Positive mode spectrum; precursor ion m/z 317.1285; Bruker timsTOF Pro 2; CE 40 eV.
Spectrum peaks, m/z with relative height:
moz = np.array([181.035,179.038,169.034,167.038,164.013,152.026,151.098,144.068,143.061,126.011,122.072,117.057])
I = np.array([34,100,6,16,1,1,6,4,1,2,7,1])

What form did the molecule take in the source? [M+H]+
Proposed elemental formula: C15H17ClN6
functional_groups: secondary amine, benzene ring, imidazole, aryl chloride
Structure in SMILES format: Cn1c(CNC2CCc3ncnn3C2)nc2cc(Cl)ccc21
